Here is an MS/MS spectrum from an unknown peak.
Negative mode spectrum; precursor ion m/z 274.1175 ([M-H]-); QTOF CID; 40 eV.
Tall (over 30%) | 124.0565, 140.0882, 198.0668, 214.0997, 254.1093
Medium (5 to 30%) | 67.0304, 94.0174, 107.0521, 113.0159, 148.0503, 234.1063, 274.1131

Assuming [M-H]-, what neutral mass results? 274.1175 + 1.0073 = 275.1248 Da.
Of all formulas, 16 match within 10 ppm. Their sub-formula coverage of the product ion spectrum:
C12H16F3N3O +0.8 ppm, 70%
C14H20ClF2N -1.7 ppm, 61%
C15H15F2N3 +5.0 ppm, 56%
C10H21F3NO2P -5.2 ppm, 67%
C7H19F2N5O2S +7.4 ppm, 53%
With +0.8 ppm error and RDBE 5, C12H16F3N3O fits the fragments better than the alternatives.
Explained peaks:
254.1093 C12H14F2N3O-, loss of hydrogen fluoride (FH)
214.0997 C12H12N3O-, loss of F3H3
148.0503 C7H6N3O-, loss of C5H9F3
140.0882 C8H11FN-, loss of C4H4F2N2O
94.0174 C4H2N2O-, loss of C8H13F3N
67.0304 C3H3N2-, loss of C9H12F3NO
Cleaved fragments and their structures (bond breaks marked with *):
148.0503 *CCN(C*)C(=O)c1cc[nH]n1
94.0174 *C(=O)c1cc[nH]n1
67.0304 *c1cc[nH]n1
Which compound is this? 3,3-dimethyl-1-(1H-pyrazole-3-carbonyl)-4-(trifluoromethyl)piperidine, C12H16F3N3O, SMILES CC1(C)CN(C(=O)c2cc[nH]n2)CCC1C(F)(F)F.
